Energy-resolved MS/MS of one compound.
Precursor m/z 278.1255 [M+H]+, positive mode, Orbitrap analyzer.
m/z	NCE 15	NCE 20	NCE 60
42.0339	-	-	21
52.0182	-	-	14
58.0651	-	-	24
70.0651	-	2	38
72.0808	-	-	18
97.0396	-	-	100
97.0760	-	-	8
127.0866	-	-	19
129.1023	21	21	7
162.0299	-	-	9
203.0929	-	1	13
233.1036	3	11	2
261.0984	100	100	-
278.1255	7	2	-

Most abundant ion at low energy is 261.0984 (C12H13N4O3+); at high energy it is 97.0396 (C4H5N2O+).
1. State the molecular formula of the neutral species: C12H15N5O3
2. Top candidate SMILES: C1(=O)CN(C(=O)c2nccnc2C(N)=O)CC(C)N1C
